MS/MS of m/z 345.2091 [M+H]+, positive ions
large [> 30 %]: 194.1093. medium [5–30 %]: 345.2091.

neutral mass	344.2012
candidate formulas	C11H27ClF2N8 (+0.9 ppm), C19H25FN4O (+1.7 ppm), C12H30FN4O4P (+8.6 ppm); 32 CHNOPSFCl formulas within 10 ppm
formula	C19H25FN4O
smiles	CN(Cc1ccc(CO)cc1)CC1CC(F)CN1Cc1ncccn1
instrument	Bruker timsTOF Pro 2
collision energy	20 eV
ccs	178.7
